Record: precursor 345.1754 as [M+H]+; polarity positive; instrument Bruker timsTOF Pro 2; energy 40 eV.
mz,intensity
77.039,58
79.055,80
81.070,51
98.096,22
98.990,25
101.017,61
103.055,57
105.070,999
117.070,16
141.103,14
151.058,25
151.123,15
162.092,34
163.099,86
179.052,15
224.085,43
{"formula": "C18H24N4OS", "smiles": "Cc1nnsc1C(=O)NCC1(NC(C)c2ccccc2)CCCC1", "name": "4-methyl-N-({1-[(1-phenylethyl)amino]cyclopentyl}methyl)-1,2,3-thiadiazole-5-carboxamide"}
